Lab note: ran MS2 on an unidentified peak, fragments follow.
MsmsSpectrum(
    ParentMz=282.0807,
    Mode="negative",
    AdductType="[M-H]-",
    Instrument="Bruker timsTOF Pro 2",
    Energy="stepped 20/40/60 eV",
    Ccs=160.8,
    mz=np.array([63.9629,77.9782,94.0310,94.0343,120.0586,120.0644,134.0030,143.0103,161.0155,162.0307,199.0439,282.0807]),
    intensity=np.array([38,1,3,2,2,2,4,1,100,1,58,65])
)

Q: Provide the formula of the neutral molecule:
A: C13H17NO4S
Q: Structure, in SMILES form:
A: C(c1cccc(OC)c1)S(=O)(=O)CC(=O)NC1CC1
